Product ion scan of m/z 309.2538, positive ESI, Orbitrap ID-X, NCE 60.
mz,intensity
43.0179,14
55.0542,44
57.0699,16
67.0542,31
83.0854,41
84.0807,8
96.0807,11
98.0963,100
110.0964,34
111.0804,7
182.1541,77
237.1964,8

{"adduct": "[M+H]+", "formula": "C18H32N2O2", "groups": "amide; tertiary amine; piperidine", "smiles": "O=C(CC1CCCC1)NCC1CCN(C2CCOCC2)CC1"}
